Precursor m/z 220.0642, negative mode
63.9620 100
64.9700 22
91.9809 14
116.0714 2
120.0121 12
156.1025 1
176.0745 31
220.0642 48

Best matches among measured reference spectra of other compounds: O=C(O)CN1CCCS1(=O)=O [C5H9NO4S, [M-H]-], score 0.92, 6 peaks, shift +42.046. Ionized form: [M-H]-. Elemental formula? C8H15NO4S. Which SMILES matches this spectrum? CC(C)C(C(=O)O)N1CCCS1(=O)=O. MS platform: Orbitrap ID-X, MSn scans merged into one pseudo-MS2. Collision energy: merged NCE 20/30/40/60.
